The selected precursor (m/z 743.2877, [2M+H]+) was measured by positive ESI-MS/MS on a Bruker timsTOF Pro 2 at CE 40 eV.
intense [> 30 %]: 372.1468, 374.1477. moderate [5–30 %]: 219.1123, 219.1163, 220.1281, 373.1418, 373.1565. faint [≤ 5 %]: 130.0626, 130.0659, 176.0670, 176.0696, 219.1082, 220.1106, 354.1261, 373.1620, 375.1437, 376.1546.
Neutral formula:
C20H22ClN3O2
Formula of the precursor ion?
C40H45Cl2N6O4+
Main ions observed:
372.1468 C20H23ClN3O2+
Functional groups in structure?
amide; secondary amine; benzene ring; pyridine; piperazine; aryl chloride
Canonical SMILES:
c1ccc(C2CNCCN2C(=O)c2cc3c([nH]c2=O)CCCC3)cc1Cl
So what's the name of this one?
3-[2-(3-chlorophenyl)piperazine-1-carbonyl]-1,2,5,6,7,8-hexahydroquinolin-2-one
